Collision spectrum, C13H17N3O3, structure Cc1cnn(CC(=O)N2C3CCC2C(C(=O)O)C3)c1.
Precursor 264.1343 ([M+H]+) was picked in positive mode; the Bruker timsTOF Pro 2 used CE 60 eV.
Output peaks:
**Dominant (30-100%)** 95.0615 [C5H7N2+]
**Intermediate (5-30%)** 77.0393 [C6H5+] 79.0552 [C6H7+] 80.0504 [C5H6N+] 81.0713 [C6H9+]
**Minor (0-5%)** 124.0765 [C7H10NO+] 68.0505 [C4H6N+] 83.0614 [C4H7N2+] 108.0817 [C7H10N+]
